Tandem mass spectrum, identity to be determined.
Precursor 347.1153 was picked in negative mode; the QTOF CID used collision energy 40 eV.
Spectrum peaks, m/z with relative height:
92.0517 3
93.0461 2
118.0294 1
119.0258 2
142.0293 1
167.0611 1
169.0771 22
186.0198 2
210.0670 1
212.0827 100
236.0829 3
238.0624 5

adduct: [M-H]-
neutral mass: 348.1222
formula: C19H16N4O3
groups: amide; benzene ring; pyridine
smiles: O=C(Nc1ccncc1)c1cccc(NC(=O)c2conc2C2CC2)c1
name: 3-cyclopropyl-N-{3-[(pyridin-4-yl)carbamoyl]phenyl}-1,2-oxazole-4-carboxamide
